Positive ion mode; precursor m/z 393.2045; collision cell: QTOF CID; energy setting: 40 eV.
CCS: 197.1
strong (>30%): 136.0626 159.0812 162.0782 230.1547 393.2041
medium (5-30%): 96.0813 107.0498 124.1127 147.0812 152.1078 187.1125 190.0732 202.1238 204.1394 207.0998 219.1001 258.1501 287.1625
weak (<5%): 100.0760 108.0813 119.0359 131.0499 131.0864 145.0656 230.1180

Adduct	[M+H]+
Neutral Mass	392.1961
Candidate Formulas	C21H24N6O2 (+2.9 ppm), C13H28N8O4S (+4.6 ppm), C23H33ClOS (+8.1 ppm); 87 CHNOPSFCl formulas within 10 ppm
Formula	C21H24N6O2
Diagnostic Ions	136.0626 = protonated adenine
Smiles	CC(C(=O)N1CCC2(CCc3ccccc3O2)CC1)n1cnc2c(N)ncnc21
